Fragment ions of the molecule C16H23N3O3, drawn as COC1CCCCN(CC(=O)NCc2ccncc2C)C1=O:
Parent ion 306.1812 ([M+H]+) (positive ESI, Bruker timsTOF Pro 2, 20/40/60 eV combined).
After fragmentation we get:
```
306.182,"56" [C16H24N3O3+]
184.098,"100" [C9H14NO3+]
163.087,"8" [C9H11N2O+]
156.103,"46" [C8H14NO2+]
128.108,"43" [C7H14NO+]
121.077,"14" [C7H9N2+]
98.097,"20" [C6H12N+]
96.082,"15" [C6H10N+]
```
CCS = 173.8
